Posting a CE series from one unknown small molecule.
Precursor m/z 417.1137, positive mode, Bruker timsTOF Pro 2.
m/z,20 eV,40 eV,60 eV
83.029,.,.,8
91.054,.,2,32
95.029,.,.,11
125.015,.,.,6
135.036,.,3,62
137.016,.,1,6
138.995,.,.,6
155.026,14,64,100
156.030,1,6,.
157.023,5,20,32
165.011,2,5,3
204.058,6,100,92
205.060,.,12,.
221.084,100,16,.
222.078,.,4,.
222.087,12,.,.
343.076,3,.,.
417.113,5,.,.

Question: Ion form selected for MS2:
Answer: [M+H]+
Question: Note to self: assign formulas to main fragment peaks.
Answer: 155.026 C8H8ClO+; 95.029 C6H4F+; 91.054 C7H7+
Question: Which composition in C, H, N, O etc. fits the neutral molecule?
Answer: C20H18ClFN4O3
Question: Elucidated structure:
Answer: COC(=O)CC(NC(=O)c1nc(C)n(-c2ccc(F)cc2)n1)c1ccc(Cl)cc1
